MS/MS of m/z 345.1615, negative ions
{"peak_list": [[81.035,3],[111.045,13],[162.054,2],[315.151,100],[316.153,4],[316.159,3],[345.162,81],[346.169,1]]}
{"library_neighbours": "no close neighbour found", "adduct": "[M-H]-", "candidate_formulas": "C19H23FN2O3 (-1.4 ppm), C20H27O3P (-2.9 ppm), C12H28FN2O6P (+5.4 ppm); 55 CHNOPSFCl formulas within 10 ppm", "formula": "C19H23FN2O3", "fragments": "316.159 C18H21FN2O2-; 315.151 C18H20FN2O2-; 111.045 C6H7O2-", "groups": "amide; alcohol; aniline nitrogen; benzene ring; piperidine; furan; aryl fluoride", "smiles": "Cc1cc(F)ccc1N1CCCC(NC(=O)c2oc(CO)cc2C)C1", "instrument": "Bruker timsTOF Pro 2", "collision_energy": "20 eV", "ccs": "190.3"}
